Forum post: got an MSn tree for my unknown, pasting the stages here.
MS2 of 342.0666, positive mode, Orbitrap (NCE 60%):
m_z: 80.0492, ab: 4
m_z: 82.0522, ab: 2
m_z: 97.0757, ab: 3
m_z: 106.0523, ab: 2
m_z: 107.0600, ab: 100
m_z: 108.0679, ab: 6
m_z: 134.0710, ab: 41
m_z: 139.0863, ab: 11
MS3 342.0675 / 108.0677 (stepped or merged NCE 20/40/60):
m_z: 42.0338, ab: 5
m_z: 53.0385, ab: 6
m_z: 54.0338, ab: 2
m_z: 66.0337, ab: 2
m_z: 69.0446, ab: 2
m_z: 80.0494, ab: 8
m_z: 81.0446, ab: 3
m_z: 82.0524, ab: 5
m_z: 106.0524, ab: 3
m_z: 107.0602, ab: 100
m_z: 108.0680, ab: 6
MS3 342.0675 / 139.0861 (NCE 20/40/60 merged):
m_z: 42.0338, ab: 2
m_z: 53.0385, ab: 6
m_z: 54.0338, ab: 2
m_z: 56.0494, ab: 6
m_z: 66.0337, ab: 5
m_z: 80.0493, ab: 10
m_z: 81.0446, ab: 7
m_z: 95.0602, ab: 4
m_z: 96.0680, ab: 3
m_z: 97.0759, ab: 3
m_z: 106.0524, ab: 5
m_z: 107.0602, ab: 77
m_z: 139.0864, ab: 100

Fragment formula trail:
C14H17ClN3O3S+, minus C8H9ClNO3S gives C6H8N2+
C14H17ClN3O3S+, minus C7H6ClNO2S gives C7H11N2O+
1. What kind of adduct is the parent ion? [M+H]+
2. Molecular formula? C14H16ClN3O3S
3. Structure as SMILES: COC1(c2nccn2C)CN(S(=O)(=O)c2cccc(Cl)c2)C1
